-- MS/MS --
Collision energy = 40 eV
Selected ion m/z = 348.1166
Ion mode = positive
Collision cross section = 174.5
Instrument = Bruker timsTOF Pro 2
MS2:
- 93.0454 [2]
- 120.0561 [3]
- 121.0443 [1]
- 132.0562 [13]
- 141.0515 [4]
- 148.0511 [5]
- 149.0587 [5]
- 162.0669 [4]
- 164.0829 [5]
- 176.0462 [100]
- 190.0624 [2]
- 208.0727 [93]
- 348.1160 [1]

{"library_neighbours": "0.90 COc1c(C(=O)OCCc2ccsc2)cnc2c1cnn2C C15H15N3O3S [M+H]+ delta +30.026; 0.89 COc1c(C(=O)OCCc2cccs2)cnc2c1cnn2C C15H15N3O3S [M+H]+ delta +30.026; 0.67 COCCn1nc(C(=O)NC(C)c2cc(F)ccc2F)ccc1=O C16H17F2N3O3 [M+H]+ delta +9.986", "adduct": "[M+H]+", "neutral_mass": "347.1081", "formula": "C17H15F2N3O3", "precursor_ion": "C17H16F2N3O3+", "rdbe": "11", "smiles": "COc1c(C(=O)OCCc2ccc(F)c(F)c2)cnc2c1cnn2C"}
